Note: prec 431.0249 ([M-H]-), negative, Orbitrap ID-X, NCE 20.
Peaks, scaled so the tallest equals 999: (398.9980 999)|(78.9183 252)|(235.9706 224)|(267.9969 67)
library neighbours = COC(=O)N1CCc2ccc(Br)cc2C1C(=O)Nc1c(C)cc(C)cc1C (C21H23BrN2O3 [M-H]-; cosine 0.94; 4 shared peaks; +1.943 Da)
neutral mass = 432.0321
formula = C19H17BrN2O5
rdbe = 12
smiles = O1COc2ccc(NC(=O)C3c4cc(Br)ccc4CCN3C(=O)OC)cc21
